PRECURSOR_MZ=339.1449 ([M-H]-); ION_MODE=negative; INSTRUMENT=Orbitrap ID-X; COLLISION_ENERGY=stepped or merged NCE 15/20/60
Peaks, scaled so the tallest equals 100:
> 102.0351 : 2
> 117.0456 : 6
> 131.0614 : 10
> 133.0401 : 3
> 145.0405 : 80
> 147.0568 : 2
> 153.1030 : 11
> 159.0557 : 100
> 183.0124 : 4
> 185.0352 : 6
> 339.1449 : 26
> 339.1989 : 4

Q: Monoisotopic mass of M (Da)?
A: 340.1535
Q: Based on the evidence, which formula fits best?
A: C18H20N4O3
Q: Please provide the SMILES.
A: O=C(NC1CC1)C1CCCN1C(=O)Cn1c(=O)cnc2ccccc21
